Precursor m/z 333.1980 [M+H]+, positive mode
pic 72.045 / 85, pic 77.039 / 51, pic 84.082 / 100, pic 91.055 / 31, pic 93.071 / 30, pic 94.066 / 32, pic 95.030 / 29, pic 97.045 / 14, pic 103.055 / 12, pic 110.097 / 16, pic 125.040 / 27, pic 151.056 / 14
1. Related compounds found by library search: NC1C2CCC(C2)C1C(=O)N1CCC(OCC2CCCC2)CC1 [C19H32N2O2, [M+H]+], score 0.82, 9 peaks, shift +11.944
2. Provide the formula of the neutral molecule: C19H25FN2O2
3. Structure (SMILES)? NC1C2CCC(C2)C1C(=O)N1CCC(Oc2ccc(F)cc2)CC1
4. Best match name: 3-[4-(4-fluorophenoxy)piperidine-1-carbonyl]bicyclo[2.2.1]heptan-2-amine
5. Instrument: Bruker timsTOF Pro 2
6. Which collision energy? 60 eV
7. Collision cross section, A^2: 185.3
